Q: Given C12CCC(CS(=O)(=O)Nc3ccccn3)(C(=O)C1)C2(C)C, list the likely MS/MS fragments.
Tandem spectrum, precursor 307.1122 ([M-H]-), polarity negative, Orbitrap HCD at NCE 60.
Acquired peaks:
91.0293 100
92.0371 44
93.0449 48
155.9984 6
